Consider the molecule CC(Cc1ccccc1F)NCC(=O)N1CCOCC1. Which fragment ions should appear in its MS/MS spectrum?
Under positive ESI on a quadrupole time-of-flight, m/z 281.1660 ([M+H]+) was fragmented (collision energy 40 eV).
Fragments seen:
strong (>30%): 109.0457 [C7H6F+]
medium (5-30%): 137.0772 [C9H10F+] 88.0765 [C4H10NO+]
weak (<5%): 166.1036 [C10H13FN+] 83.0299
